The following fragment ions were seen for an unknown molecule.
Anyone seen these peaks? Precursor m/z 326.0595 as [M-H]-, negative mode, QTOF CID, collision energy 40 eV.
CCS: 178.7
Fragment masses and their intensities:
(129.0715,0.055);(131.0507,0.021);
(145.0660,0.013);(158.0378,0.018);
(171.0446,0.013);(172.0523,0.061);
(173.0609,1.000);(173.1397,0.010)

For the [M-H]- case the neutral comes to 326.0595 + 1.0073 = 327.0668 Da.
The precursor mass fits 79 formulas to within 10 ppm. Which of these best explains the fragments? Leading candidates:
C13H11F2N3O5 +0.3 ppm, 99%
C18H14ClNO3 +1.7 ppm, 99%
C17H14NO4P +2.2 ppm, 99%
C16H13N3O3S -3.0 ppm, 99%
Candidates C18H14ClNO3 and C13H11F2N3O5 share identical fragment coverage; final call C18H14ClNO3 (+1.7 ppm, RDBE 12).
Peak-by-peak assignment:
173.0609 C11H9O2-, loss of C7H4ClNO
129.0715 C10H9-, loss of C8H4ClNO3
Explained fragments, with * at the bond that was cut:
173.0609 *c1cc(=O)c2ccc(C)c(C)c2o1
Spectrum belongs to N-(4-chlorophenyl)-7,8-dimethyl-4-oxo-4H-chromene-2-carboxamide (C18H14ClNO3); structure given as Cc1ccc2c(=O)cc(C(=O)Nc3ccc(Cl)cc3)oc2c1C.
